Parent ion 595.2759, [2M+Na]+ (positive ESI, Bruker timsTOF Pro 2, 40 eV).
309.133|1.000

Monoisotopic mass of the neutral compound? 286.1430. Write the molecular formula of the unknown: C15H18N4O2.
